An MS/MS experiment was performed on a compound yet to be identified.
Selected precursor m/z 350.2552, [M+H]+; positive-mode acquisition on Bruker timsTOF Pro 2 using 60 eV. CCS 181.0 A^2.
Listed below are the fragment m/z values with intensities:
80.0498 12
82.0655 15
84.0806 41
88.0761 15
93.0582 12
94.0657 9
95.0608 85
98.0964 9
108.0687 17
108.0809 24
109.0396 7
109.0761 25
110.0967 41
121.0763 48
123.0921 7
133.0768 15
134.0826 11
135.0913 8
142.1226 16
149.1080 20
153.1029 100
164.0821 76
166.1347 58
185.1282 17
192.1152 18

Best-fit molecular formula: C18H31N5O2
Substructure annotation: methoxy, tertiary amine, urea, piperidine, imidazole
Please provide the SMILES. COCCN1CCC(NC(=O)N2CCC(c3cncn3C)CC2)CC1
